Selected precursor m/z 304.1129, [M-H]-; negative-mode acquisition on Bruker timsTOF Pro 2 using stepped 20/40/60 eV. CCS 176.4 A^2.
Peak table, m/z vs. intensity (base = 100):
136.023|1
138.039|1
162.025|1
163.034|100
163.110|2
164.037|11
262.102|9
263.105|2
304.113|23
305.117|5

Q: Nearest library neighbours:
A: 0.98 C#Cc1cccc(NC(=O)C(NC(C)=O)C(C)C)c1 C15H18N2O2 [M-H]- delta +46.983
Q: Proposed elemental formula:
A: C15H19N3O2S
Q: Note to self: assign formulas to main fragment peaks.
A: 262.102 C13H16N3OS-, 163.034 C8H7N2S-
Q: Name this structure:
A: 2-acetamido-3-methyl-N-(4-methyl-1,3-benzothiazol-2-yl)butanamide
Q: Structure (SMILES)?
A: CC(=O)NC(C(=O)Nc1nc2c(C)cccc2s1)C(C)C
